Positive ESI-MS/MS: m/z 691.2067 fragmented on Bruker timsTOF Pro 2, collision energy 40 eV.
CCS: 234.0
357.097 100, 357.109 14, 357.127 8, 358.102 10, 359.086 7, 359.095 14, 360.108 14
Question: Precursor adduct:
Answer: [2M+Na]+
Question: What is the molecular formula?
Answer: C17H19ClN2O3
